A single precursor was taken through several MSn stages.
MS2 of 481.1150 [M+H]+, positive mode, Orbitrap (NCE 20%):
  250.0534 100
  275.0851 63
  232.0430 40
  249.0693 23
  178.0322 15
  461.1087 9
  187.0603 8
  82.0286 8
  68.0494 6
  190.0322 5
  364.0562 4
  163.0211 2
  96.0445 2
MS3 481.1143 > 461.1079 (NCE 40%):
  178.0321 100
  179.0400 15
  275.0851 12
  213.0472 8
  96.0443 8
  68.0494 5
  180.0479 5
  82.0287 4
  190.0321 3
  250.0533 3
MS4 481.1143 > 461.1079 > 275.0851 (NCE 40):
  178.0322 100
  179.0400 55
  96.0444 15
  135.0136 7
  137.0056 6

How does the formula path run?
C21H20F3N4O4S+ -(FH)-> C21H19F2N4O4S+ -(C7H4F2N2O2)-> C14H15N2O2S+
FORMULA: C21H19F3N4O4S
SMILES: Cc1cc(CSc2ccccc2C(=O)NCCNc2ccc(C(F)(F)F)cc2[N+](=O)[O-])on1
